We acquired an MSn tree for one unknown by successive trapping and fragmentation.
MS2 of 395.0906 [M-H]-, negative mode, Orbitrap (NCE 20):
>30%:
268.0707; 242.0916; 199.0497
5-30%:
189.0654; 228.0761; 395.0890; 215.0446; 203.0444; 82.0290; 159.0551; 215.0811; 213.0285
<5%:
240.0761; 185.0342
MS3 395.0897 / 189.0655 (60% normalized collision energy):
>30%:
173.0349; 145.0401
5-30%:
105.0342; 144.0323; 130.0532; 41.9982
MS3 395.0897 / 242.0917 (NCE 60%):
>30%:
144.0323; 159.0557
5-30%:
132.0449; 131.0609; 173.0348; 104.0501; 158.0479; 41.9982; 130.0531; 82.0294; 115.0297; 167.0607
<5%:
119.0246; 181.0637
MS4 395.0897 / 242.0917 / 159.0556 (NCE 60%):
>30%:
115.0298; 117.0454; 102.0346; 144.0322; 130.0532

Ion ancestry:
C20H16ClN4O3-, minus C10H7ClN2O gives C10H9N2O2-
C20H16ClN4O3-, minus C7H4ClNO gives C13H12N3O2-, minus C4H5NO gives C9H7N2O-
FORMULA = C20H17ClN4O3
SMILES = O=C(Cn1c(=O)cnc2cc(C(=O)NC3CC3)ccc21)Nc1ccc(Cl)cc1
